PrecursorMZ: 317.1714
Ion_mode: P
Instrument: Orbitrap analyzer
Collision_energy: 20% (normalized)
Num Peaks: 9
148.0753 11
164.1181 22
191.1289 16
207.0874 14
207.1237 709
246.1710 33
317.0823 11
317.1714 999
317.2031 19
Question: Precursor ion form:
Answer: [M+H]+
Question: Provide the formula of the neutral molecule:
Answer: C15H20N6O2
Question: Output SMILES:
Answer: CN1CC(NC(=O)c2nc(C3CC3)no2)C(c2cncn2C)C1
